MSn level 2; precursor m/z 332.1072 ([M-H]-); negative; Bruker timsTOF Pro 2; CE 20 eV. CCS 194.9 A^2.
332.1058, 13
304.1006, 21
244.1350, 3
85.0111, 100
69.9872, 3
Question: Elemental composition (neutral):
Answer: C16H19N3O3S
Question: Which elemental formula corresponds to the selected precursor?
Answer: C16H18N3O3S-
Question: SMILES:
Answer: CCc1nnsc1C(=O)Nc1cccc(OCC2CCCO2)c1
Question: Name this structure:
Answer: 4-ethyl-N-{3-[(oxolan-2-yl)methoxy]phenyl}-1,2,3-thiadiazole-5-carboxamide
